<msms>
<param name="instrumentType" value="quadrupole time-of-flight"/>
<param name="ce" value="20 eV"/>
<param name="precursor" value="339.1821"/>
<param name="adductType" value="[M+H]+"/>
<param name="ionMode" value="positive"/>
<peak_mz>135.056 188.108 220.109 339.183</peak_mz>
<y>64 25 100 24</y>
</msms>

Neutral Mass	338.1743
Formula	C19H22N4O2
Smiles	O=C(NCCCC(=O)N1CCc2ccccc21)c1cc(C2CC2)[nH]n1
